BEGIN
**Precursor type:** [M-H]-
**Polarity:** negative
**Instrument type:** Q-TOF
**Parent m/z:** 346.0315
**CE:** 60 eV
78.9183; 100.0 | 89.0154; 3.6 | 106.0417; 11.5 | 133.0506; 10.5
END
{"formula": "C14H14BrN5O", "fragments": "133.0506 C6H5N4-; 78.9183 Br-", "diagnostic_ions": "78.9183 = bromide", "smiles": "COc1ccc(Br)cc1CNc1ccc2nnc(C)n2n1", "name": "N-[(5-bromo-2-methoxyphenyl)methyl]-3-methyl-[1,2,4]triazolo[4,3-b]pyridazin-6-amine"}
